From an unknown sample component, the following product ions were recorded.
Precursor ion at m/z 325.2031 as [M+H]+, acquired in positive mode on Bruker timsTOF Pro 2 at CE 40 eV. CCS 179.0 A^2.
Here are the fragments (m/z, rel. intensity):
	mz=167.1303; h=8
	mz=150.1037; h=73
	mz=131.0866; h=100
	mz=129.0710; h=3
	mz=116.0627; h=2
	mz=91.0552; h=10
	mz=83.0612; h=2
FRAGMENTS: 150.1037 C8H12N3+; 131.0866 C10H11+; 91.0552 C7H7+
DIAGNOSTIC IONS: 91.0552 = benzyl/tropylium
FORMULA: C19H24N4O
SMILES: CCc1nc2n(n1)CCCC2NC(=O)C1CCCc2ccccc21
